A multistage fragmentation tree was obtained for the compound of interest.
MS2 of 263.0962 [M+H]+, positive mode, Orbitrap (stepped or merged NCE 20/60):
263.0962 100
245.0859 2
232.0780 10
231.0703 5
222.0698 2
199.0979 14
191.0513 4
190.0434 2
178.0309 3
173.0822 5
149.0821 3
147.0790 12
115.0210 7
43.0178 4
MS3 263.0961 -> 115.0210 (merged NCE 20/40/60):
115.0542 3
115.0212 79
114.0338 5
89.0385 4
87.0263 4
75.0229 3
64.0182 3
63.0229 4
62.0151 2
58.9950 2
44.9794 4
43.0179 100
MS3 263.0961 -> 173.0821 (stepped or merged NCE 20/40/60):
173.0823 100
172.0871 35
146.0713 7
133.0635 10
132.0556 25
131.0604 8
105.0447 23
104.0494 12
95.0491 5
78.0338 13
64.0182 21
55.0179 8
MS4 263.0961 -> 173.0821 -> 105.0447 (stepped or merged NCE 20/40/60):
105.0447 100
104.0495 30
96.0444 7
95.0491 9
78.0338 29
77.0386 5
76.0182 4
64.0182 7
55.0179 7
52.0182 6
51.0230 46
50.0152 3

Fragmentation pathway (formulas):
C12H15N4OS+ -(C7H8N4)-> C5H7OS+
1. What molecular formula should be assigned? C12H14N4OS
2. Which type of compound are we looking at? Diazines / Pyrimidines and pyrimidine derivatives
3. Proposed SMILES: CC1=C(CCO)SC2=Nc3nc(C)ncc3CN21
4. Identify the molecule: Thiochrome
